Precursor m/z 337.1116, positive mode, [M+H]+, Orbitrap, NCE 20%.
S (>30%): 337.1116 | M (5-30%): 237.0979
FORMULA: C12H15F3N4O4
FRAGMENTS: 237.0979 C10H13N4O3+
GROUPS: carbamate, pyrrolidine, pyrimidine, trifluoromethyl
SMILES: c1(=O)[nH]c(N2CCC(NC(=O)OCC(F)(F)F)C2)cc(=O)n1C
